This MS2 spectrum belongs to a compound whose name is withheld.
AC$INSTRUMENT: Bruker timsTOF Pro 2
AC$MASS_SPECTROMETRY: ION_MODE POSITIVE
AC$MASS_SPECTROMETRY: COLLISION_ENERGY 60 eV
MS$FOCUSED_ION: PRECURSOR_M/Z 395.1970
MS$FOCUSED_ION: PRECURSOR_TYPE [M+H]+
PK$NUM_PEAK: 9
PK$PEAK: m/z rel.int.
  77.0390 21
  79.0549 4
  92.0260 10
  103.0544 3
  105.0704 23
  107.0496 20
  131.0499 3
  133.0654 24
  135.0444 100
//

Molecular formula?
C23H26N2O4
Structure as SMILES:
COc1ccc(C(=O)N2CCN(C(=O)CC3CCOc4ccccc43)CC2)cc1
